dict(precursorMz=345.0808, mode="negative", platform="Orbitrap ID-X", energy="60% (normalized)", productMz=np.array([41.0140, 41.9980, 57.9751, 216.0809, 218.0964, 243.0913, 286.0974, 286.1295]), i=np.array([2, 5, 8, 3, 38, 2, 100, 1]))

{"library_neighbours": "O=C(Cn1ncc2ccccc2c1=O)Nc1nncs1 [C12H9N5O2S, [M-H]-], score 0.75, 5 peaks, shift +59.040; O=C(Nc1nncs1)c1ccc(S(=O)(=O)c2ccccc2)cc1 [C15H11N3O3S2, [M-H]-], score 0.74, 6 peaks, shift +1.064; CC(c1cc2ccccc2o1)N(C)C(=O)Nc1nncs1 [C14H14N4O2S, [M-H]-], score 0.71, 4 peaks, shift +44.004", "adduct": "[M-H]-", "formula": "C19H14N4OS", "precursor_ion": "C19H13N4OS-", "fragments": "218.0964 C16H12N-; 216.0809 C16H10N-; 41.9980 CNO-", "rdbe": "15", "groups": "amide, benzene ring, pyridine", "smiles": "Cc1ccccc1-c1cc(C(=O)Nc2nncs2)c2ccccc2n1"}
